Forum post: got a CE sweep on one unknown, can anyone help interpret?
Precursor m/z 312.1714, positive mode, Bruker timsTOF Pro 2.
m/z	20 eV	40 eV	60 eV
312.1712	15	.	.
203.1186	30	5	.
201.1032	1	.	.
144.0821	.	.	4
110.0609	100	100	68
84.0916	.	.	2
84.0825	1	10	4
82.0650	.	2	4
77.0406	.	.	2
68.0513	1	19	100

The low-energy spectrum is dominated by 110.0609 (C6H8NO+), the high-energy spectrum by 68.0513 (C4H6N+).
Question: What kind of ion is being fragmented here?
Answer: [M+H]+
Question: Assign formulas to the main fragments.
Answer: 203.1186 C12H15N2O+; 110.0609 C6H8NO+; 68.0513 C4H6N+
Question: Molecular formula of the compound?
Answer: C18H21N3O2
Question: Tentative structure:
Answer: Cc1noc(C)c1CN1CCC(Oc2ccc(C#N)cc2)CC1
Question: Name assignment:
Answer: 4-({1-[(3,5-dimethyl-1,2-oxazol-4-yl)methyl]piperidin-4-yl}oxy)benzonitrile
